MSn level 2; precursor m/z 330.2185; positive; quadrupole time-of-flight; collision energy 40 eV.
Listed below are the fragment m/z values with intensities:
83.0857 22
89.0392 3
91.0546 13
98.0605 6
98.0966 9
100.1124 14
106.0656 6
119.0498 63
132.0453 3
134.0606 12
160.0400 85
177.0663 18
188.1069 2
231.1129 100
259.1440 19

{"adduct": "[M+H]+", "formula": "C19H27N3O2", "smiles": "O=C(NCc1cccc(C(=O)N2CCCC2)c1)NC1CCCCC1", "name": "1-cyclohexyl-3-{[3-(pyrrolidine-1-carbonyl)phenyl]methyl}urea"}
